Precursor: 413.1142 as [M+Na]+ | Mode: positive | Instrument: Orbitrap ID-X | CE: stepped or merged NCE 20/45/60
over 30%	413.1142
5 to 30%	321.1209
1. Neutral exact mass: 390.1249
2. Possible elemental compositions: C19H22N2O5S (+0.1 ppm), C22H19ClN4O (+0.6 ppm), C16H29ClF2O2S2 (-4.0 ppm); 77 CHNOPSFCl formulas within 5 ppm
3. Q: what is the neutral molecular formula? C19H22N2O5S
4. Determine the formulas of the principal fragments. 321.1209 C17H18N2NaO3+
5. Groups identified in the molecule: amide, methoxy, aniline nitrogen, sulfonamide, benzene ring
6. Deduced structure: CCOc1ccccc1C(=O)Nc1cc(N2CCCS2(=O)=O)ccc1OC
